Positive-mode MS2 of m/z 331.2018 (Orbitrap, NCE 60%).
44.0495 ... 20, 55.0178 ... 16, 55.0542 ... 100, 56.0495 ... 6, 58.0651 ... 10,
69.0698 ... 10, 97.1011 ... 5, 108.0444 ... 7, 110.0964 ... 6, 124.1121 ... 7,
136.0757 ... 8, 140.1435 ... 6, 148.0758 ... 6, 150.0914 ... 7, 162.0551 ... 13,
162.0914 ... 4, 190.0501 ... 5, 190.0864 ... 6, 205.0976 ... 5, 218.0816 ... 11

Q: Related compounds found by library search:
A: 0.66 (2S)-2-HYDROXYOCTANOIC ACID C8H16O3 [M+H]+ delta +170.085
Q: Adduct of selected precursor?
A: [M+H]+
Q: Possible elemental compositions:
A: C11H28ClFN6O2 (-0.3 ppm), C19H26N2O3 (+0.5 ppm), C12H26N8OS (-1.5 ppm), C9H24F2N8O3 (+1.8 ppm), C17H31O4P (-4.5 ppm); 16 CHNOPSFCl formulas within 5 ppm
Q: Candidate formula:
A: C19H26N2O3
Q: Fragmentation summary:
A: 218.0816 C12H12NO3+, 162.0551 C9H8NO2+, 136.0757 C8H10NO+, 69.0698 C5H9+, 58.0651 C3H8N+, 55.0542 C4H7+, 55.0178 C3H3O+, 44.0495 C2H6N+
Q: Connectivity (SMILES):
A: CCOc1ccc(N2C(=O)CC(N3CCCCC3CC)C2=O)cc1
